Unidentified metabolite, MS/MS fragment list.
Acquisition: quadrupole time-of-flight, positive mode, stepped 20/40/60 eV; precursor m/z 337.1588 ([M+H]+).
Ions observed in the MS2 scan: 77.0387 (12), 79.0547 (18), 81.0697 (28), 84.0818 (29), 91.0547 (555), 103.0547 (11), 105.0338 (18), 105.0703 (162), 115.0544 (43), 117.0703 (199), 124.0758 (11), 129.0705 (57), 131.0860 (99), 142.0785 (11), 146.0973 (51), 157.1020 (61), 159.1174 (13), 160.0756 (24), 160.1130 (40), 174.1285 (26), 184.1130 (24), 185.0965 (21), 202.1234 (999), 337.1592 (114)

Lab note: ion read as [M+H]+, so M = 337.1588 - 1.0073 = 336.1515 Da.
Entry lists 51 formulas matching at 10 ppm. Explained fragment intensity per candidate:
C17H22ClFN4 -0.5 ppm, 100%
C17H24N2O3S +2.3 ppm, 100%
C18H17FN6 +4.9 ppm, 100%
The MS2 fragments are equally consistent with C17H24N2O3S and with C18H17FN6; C17H24N2O3S is the formula (+2.3 ppm, RDBE 7).
Can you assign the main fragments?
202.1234 C13H16NO+, loss of C4H9NO2S
157.1020 C12H13+, loss of C5H12N2O3S
146.0973 C10H12N+, loss of C7H13NO3S
131.0860 C10H11+, loss of C7H14N2O3S
129.0705 C10H9+, loss of C7H16N2O3S
117.0703 C9H9+, loss of C8H16N2O3S
115.0544 C9H7+, loss of C8H18N2O3S
105.0703 C8H9+, loss of C9H16N2O3S
91.0547 C7H7+, loss of C10H18N2O3S; benzyl/tropylium
The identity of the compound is O=C(NC1CCS(=O)(=O)C1)N1CCCC(c2ccccc2)CC1, formula C17H24N2O3S.
